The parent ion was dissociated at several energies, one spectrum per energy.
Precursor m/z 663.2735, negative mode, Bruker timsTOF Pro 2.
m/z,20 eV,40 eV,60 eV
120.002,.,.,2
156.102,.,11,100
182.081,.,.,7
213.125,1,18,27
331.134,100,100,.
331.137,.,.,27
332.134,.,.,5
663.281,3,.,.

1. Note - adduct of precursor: [2M-H]-
2. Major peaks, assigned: 213.125 C10H17N2O3-; 156.102 C8H14NO2-
3. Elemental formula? C14H24N2O5S
4. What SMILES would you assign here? CN(C(=O)N1CCC(CCC(=O)O)CC1)C1CCS(=O)(=O)C1
